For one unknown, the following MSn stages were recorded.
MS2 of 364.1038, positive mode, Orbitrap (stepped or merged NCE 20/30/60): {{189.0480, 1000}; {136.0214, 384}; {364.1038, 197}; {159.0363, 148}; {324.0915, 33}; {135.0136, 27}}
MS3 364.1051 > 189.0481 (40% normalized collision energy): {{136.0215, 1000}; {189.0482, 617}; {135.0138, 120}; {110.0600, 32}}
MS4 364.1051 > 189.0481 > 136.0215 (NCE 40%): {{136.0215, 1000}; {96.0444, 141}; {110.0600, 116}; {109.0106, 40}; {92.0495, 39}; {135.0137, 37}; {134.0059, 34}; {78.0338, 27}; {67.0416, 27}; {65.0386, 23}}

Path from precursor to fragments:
C16H16F2N5OS+ -(C6H7F2N3O)-> C10H9N2S+ -(C3H3N)-> C7H6NS+
ADDUCT: [M+H]+
FORMULA: C16H15F2N5OS
SMILES: c1cccc(-c2csc(CCNC(=O)c3cnn(C)c3C(F)F)n2)n1
